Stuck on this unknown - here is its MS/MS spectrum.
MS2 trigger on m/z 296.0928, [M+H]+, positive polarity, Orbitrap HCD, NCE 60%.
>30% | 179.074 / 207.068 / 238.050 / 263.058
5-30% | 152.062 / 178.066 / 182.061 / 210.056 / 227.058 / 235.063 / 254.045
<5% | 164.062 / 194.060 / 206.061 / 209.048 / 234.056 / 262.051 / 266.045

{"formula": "C17H13NO4", "name": "Piperolactam D", "smiles": "COc1c(OC)c(O)c2c3c(cc4ccccc42)NC(=O)c13"}
